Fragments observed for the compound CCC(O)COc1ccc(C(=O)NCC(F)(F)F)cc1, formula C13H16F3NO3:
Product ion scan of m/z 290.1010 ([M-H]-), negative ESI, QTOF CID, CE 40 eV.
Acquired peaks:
118.031 (999), 130.030 (473), 218.044 (428)
CCS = 184.9
